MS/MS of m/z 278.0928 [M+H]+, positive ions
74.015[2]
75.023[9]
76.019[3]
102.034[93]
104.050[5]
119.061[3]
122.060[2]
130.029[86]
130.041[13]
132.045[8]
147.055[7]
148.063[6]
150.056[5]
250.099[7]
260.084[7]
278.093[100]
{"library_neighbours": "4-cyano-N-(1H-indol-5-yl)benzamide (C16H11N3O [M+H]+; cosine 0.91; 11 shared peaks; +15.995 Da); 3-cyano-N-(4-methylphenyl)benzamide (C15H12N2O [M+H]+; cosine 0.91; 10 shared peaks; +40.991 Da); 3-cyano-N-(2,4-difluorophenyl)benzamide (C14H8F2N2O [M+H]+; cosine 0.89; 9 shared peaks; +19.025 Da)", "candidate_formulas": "C16H11N3O2 (+1.4 ppm), C13H15ClF3N (+3.7 ppm), C11H17FNO4P (-8.7 ppm); 30 CHNOPSFCl formulas within 10 ppm", "formula": "C16H11N3O2", "fragments": "260.084 C16H10N3O+, 250.099 C15H12N3O+, 148.063 C8H8N2O+, 147.055 C8H7N2O+, 132.045 C8H6NO+, 130.029 C8H4NO+, 102.034 C7H4N+, 75.023 C6H3+", "name": "4-cyano-N-(2-oxo-2,3-dihydro-1H-indol-5-yl)benzamide", "smiles": "N#Cc1ccc(C(=O)Nc2ccc3c(c2)CC(=O)N3)cc1", "instrument": "Bruker timsTOF Pro 2", "collision_energy": "stepped 20/40/60 eV", "ccs": "172.2"}
